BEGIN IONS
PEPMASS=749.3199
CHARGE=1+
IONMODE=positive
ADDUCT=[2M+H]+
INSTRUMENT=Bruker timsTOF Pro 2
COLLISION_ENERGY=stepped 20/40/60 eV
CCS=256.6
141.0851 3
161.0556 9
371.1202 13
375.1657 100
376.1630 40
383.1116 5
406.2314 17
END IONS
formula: C16H21F3N4O3
smiles: COC1(C(F)(F)F)CC2CC1CC2NC(=O)N1CC(c2nc(C)no2)C1
